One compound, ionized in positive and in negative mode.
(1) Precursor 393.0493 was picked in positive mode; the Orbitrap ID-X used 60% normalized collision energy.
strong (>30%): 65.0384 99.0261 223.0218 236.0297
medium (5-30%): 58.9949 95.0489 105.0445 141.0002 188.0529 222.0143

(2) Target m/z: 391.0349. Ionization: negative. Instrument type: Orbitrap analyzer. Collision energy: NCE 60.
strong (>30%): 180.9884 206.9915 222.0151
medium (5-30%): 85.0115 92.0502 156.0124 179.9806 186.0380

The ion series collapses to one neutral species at 392.0420 from 393.0493 as [M+H]+; 392.0422 from 391.0349 as [M-H]-.
{"formula": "C18H17ClN2O2S2", "fragments": "from the [M-H]- precursor, 222.0151 C11H9ClNS-, 186.0380 C11H8NS-, 156.0124 C6H6NO2S-", "smiles": "Cc1nc(-c2ccc(Cl)cc2)sc1CCNS(=O)(=O)c1ccccc1"}
